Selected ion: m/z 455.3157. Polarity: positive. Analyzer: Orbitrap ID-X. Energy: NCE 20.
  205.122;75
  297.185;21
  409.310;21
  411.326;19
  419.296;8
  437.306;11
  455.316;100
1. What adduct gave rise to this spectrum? [M+H]+
2. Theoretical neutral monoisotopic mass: 454.3083
3. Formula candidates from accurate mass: C20H44FN4O4P (0.0 ppm), C29H42O4 (+0.3 ppm), C19H43FN6O3S (-3.8 ppm); 28 CHNOPSFCl formulas within 5 ppm
4. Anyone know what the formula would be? C29H42O4
5. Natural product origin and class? Terpenoids > Steroids
6. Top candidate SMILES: C12(C)CCC(=O)C(C)C1CCC1=C2C(=O)CC2(C)C1CCC2C(C)CCC(=C)C(C)C(=O)O
7. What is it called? Antcin A
8. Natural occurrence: Taiwanofungus camphoratus
